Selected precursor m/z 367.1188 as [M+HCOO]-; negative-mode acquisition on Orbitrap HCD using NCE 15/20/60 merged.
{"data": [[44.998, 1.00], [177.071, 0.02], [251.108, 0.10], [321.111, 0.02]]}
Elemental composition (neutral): C15H18F4O3
Interpreted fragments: 251.108 C14H16FO3-
Which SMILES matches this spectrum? c12cc(F)cc(C(C)(C)CC(O)(CO)C(F)(F)F)c1OCC2
